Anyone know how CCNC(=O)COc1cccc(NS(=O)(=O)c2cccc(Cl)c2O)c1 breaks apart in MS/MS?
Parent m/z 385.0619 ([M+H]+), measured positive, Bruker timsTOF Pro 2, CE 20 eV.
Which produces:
110.0603 [8] [C6H8NO+]; 122.0604 [3] [C7H8NO+]; 150.0550 [4] [C8H8NO2+]; 177.1028 [26] [C10H13N2O+]; 194.1053 [100] [C10H14N2O2+]; 195.1126 [35] [C10H15N2O2+]; 257.0587 [7] [C10H13N2O4S+]; 385.0622 [9] [C16H18ClN2O5S+]
CCS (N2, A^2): 177.4
